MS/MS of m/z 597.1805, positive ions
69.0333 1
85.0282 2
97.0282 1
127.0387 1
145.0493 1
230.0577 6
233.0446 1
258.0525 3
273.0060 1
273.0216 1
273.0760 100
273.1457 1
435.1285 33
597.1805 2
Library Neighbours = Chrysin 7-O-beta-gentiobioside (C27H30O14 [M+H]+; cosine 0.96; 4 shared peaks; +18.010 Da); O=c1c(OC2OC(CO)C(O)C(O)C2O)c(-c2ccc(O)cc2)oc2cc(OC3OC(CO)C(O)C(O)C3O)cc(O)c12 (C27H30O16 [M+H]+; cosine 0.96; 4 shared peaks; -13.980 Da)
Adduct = [M+H]+
Candidate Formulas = C27H32O15 (-1.5 ppm), C34H29ClF4O3 (-1.5 ppm), C20H31F2N8O7PS (-1.7 ppm), C30H25FN8O3S (-3.7 ppm); 429 CHNOPSFCl formulas within 5 ppm
Formula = C27H32O15
Fragments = 435.1285 C21H23O10+, 273.0760 C15H13O5+, 258.0525 C14H10O5+, 230.0577 C13H10O4+
Neutral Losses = C6H10O5 (an anhydrohexose) to 435.1285
Np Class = Polyketides > Xanthones > Methyl xanthones
Smiles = COc1cc(OC2OC(COC3OC(CO)C(O)C(O)C3O)C(O)C(O)C2O)c2c(c1)cc(O)c1c(=O)cc(C)oc12
Name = Isorubrofusarin-6-O-|A-gentiobioside
Main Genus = Senna
Instrument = Orbitrap ID-X
Collision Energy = NCE 15/20/30/60 merged
